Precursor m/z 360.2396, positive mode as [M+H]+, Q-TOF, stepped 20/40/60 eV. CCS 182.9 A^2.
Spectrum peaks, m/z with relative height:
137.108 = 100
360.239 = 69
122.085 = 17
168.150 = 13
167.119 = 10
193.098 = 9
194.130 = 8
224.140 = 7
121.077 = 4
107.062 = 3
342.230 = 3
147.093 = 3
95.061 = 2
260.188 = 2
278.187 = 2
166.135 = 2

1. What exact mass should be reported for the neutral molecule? 359.2321
2. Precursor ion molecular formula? C19H30N5O2+
3. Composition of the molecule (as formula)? C19H29N5O2
4. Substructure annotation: amide; pyrazole
5. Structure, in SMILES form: Cn1nccc1C1OCCCC1C(=O)N(C)Cc1cc(C(C)(C)C)[nH]n1
